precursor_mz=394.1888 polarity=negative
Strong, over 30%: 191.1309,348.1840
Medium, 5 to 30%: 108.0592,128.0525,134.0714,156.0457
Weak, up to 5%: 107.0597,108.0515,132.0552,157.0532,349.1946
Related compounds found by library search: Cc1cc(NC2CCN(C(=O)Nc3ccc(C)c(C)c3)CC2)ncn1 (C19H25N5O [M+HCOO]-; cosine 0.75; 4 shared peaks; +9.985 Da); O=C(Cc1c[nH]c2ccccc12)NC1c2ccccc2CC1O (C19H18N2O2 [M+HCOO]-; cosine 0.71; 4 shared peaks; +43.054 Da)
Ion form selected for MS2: [M+HCOO]-
What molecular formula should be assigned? C20H23N5O
Annotate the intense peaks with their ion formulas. 348.1840 C20H22N5O-, 191.1309 C10H15N4-, 156.0457 C10H6NO-, 128.0525 C9H6N-, 108.0592 C5H6N3-
List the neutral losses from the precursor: CH2O2 (formic acid from the adduct) to 348.1840
RDB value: 12
Can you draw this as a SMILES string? Cc1ccc(NC2CCN(C(=O)Cc3c[nH]c4ccccc34)CC2)nn1
Instrument: Bruker timsTOF Pro 2
Energy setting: stepped 20/40/60 eV
CCS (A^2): 196.3
